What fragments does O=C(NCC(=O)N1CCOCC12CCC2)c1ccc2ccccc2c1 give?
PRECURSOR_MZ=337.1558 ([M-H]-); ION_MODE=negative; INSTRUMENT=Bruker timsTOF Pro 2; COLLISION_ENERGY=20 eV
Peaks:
166.066	36
184.077	58
210.056	993
228.067	359
337.156	999
Collision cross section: 187.4
